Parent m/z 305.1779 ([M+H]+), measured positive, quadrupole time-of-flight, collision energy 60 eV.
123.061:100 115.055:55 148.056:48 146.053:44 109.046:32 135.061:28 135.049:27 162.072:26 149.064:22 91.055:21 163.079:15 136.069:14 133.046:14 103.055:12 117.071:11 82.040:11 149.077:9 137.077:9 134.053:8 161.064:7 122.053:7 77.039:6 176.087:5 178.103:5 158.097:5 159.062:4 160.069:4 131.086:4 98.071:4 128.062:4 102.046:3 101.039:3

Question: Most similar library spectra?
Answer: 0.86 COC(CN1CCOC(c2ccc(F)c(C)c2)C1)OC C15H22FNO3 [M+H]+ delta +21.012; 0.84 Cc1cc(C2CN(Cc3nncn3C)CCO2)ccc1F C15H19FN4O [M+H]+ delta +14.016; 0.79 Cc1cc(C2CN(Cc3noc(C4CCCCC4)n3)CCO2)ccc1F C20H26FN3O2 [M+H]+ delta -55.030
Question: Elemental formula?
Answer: C16H21FN4O
Question: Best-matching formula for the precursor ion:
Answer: C16H22FN4O+
Question: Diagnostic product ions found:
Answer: 109.046 = fluorobenzyl, 91.055 = benzyl/tropylium
Question: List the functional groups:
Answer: tertiary amine; benzene ring; morpholine; aryl fluoride
Question: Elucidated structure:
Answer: c1nnn(CC)c1CN1CCOC(c2ccc(F)c(C)c2)C1
